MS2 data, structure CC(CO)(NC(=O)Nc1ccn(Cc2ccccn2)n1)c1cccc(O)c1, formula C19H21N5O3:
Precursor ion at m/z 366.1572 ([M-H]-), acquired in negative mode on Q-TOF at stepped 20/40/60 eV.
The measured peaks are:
big peaks (30-100%): [136.077 [C8H10NO-], 336.147 [C18H18N5O2-], 119.051 [C8H7O-], 162.056 [C9H8NO2-]]
mid-size peaks (5-30%): [192.067 [C10H10NO3-], 81.033, 366.159 [C19H20N5O3-], 134.062 [C8H8NO-], 93.034 [C6H5O-], 173.083 [C9H9N4-], 149.060 [C9H9O2-], 94.041 [C4H4N3-]]
small peaks (0-5%): [166.087 [C9H12NO2-], 147.033, 179.081 [C9H11N2O2-], 120.045 [C7H6NO-]]
Ion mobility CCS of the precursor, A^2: 186.7
